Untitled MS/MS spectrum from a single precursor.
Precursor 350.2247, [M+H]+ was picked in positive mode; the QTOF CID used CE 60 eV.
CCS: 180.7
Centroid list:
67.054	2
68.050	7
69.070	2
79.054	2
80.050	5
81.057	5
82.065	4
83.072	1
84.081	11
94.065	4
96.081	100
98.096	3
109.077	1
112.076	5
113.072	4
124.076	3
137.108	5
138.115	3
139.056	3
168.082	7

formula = C19H28FN3O2
smiles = O=C(CN1CCCC(N2CCCC2)C1)NCCOc1cccc(F)c1
